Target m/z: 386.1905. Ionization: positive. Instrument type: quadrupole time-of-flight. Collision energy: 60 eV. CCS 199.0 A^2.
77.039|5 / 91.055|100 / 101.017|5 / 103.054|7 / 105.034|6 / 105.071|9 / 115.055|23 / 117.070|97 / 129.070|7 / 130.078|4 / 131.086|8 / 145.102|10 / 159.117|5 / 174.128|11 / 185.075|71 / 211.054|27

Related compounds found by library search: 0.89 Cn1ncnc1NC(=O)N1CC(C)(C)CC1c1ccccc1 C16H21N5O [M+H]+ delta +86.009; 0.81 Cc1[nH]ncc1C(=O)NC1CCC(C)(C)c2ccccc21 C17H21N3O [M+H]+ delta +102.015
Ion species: [M+H]+
Possible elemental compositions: C13H29ClFN7OS (+1.4 ppm), C21H27N3O2S (+2.1 ppm), C17H31Cl2F2N3 (-8.0 ppm), C11H22F3N9O3 (+9.0 ppm); 73 CHNOPSFCl formulas within 10 ppm
What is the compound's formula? C21H27N3O2S
Give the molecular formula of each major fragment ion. 185.075 C8H13N2OS+, 174.128 C12H16N+, 145.102 C11H13+, 131.086 C10H11+, 117.070 C9H9+, 115.055 C9H7+, 105.071 C8H9+, 91.055 C7H7+
Going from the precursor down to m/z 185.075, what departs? C13H15NO
What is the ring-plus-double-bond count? 10
Present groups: urea, benzene ring, pyrrolidine, thiazole
Suggested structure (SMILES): c1(C2CC(C)(C)CN2C(=O)Nc2ncc(C3CCOCC3)s2)ccccc1
